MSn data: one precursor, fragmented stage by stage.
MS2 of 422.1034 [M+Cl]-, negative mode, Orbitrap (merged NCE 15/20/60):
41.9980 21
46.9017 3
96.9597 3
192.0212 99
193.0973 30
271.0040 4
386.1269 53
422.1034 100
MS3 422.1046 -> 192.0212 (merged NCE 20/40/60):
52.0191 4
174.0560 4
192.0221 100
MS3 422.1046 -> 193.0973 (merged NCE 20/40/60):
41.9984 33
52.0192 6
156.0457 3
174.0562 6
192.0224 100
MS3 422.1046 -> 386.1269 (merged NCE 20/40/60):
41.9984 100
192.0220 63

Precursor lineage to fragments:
C20H22Cl2N3O3- -(C10H9Cl2NO)-> C10H13N2O2-
C20H22Cl2N3O3- -(ClH)-> C20H21ClN3O3-
Formula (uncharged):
C20H22ClN3O3
Give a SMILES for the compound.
O=C(NC1CC(=O)N(c2ccc(Cl)cc2)C1)N(CCO)Cc1ccccc1
